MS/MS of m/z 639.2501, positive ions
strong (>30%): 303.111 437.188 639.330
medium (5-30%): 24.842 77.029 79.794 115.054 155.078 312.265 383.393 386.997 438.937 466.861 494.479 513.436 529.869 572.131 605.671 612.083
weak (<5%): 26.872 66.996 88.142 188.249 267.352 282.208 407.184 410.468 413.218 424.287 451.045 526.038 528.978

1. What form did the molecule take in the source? [2M+Na]+
2. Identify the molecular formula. C14H20N4O2S
3. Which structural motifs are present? sulfone; benzene ring
4. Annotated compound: 2-[2-(ethanesulfonyl)ethyl]-5-[4-(propan-2-yl)phenyl]-2H-1,2,3,4-tetrazole
5. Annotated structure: CCS(=O)(=O)CCn1nnc(-c2ccc(C(C)C)cc2)n1
6. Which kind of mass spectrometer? Bruker timsTOF Pro 2
7. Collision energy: 40 eV
8. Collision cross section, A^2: 233.6
